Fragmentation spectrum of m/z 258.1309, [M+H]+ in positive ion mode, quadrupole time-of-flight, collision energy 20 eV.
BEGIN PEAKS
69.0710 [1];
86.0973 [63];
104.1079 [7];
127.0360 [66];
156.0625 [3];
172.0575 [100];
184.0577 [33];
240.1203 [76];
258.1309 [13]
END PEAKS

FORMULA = C13H17F2NO2
RDBE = 5
SMILES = CC(C)C(O)CNC(=O)Cc1ccc(F)cc1F
